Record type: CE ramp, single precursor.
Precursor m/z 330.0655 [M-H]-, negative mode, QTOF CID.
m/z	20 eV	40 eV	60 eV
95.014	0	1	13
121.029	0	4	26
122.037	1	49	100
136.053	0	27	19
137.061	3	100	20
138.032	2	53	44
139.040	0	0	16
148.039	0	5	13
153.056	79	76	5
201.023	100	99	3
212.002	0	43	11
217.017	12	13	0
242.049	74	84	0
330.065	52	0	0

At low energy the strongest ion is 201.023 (C8H9O4S-), but at high energy 122.037 (C7H6O2-) outgrows it.
Fragments: 242.049 C10H12NO4S-; 212.002 C8H6NO4S-; 201.023 C8H9O4S-; 137.061 C8H9O2-; 136.053 C8H8O2-; 122.037 C7H6O2-; 121.029 C7H5O2-; 95.014 C5H3O2-
Formula: C13H17NO7S
Smiles: COc1cc(OC)cc(S(=O)(=O)N2CCOCC2C(=O)O)c1
